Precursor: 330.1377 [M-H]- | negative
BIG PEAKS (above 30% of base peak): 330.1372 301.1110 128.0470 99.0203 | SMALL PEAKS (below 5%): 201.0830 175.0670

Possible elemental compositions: C16H18FN5O2 (+1.6 ppm), C16H26FNOS2 (+3.0 ppm), C11H19ClFN9 (+4.2 ppm), C14H17F4N5 (+9.0 ppm), C14H28Cl2FNO2 (-9.5 ppm); 44 CHNOPSFCl formulas within 10 ppm
Molecular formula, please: C16H18FN5O2
Annotated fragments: 301.1110 C15H14FN4O2-, 128.0470 C4H6N3O2-, 99.0203 C3H3N2O2-
Inferred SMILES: c1(F)ccc(-n2ncc(C(C)NC(=O)C3CNC(=O)N3)c2C)cc1
Instrument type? Bruker timsTOF Pro 2
Collision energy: 20 eV
Collision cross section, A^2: 182.6
